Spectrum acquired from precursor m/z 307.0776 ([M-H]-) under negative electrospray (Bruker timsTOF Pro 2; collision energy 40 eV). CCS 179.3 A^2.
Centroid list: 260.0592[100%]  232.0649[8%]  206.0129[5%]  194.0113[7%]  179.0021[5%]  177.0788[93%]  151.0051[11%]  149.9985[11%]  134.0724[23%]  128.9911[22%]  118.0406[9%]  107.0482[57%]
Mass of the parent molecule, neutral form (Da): 308.0840
How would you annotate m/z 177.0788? C8H9N4O-
Which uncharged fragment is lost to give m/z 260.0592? CH2FN
Proposed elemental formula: C14H14ClFN4O
Q: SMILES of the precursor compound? O=C(c1cccc(Cl)c1F)N1CCCCC1c1nc[nH]n1
Compound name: 1-(3-chloro-2-fluorobenzoyl)-2-(1H-1,2,4-triazol-3-yl)piperidine
